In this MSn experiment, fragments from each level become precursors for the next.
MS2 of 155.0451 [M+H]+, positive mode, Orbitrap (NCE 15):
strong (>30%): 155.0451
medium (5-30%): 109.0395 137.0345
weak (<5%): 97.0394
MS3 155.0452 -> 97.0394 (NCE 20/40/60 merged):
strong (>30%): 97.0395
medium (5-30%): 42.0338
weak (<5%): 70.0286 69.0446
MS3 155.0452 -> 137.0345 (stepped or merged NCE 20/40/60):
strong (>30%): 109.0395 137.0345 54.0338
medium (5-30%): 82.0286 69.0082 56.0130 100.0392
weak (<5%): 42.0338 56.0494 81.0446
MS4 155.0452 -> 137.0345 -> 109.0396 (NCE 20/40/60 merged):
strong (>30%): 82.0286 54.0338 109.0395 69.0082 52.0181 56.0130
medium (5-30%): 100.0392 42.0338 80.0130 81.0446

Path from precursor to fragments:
C6H7N2O3+ -(C2H2O2)-> C4H5N2O+
C6H7N2O3+ -(H2O)-> C6H5N2O2+ -(CO)-> C5H5N2O+
Formula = C6H6N2O3
Smiles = C(C(=O)O)n1cccnc1=O
